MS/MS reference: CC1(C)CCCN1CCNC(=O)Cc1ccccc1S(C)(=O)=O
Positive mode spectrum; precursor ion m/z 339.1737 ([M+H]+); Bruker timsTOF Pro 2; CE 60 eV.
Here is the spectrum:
picco 121.011: 100.0 C7H5S+
picco 169.032: 90.8 C8H9O2S+
picco 151.022: 58.0 C8H7OS+
picco 109.011: 51.9 C6H5S+
picco 133.053: 41.0 C8H7NO+
picco 123.027: 36.7 C7H7S+
picco 107.050: 28.4
picco 149.006: 26.7 C8H5OS+
picco 125.042: 16.4 C7H9S+
picco 137.006: 12.6 C7H5OS+
picco 77.040: 12.0 C6H5+
picco 240.070: 11.2 C11H14NO3S+
